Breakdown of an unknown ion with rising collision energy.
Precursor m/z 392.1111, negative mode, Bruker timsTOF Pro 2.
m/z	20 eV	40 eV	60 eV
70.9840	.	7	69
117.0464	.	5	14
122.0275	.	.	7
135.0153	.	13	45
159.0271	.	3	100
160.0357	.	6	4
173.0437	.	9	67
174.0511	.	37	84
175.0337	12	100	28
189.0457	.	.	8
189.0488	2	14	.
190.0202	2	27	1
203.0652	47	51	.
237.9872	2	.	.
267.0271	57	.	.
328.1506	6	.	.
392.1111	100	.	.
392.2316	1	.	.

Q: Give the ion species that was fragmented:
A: [M-H]-
Q: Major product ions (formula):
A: 267.0271 C11H11N2O2S2-, 175.0337 C9H7N2S-
Q: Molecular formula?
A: C18H23N3O3S2
Q: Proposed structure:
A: CC(C(=O)NC1CCCCC1)S(=O)(=O)Cc1nnc(-c2ccccc2)s1
